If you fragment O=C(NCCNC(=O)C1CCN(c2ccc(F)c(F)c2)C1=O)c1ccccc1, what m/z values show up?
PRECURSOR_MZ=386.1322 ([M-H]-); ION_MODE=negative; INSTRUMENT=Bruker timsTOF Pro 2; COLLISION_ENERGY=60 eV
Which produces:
strong (>30%): 113.0212 168.0640
medium (5-30%): 152.0321 166.0473 128.0320 93.0151 164.0319
weak (<5%): 163.0874 196.0579
Ion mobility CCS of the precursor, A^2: 195.3
